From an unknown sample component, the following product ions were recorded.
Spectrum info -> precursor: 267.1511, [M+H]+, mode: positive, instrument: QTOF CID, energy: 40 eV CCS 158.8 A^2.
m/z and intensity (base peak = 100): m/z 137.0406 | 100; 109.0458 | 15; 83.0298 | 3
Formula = C14H19FN2O2
Smiles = Cc1ccc(C(=O)N2CCOC(C(C)N)C2)c(F)c1
Name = 1-[4-(2-fluoro-4-methylbenzoyl)morpholin-2-yl]ethan-1-amine
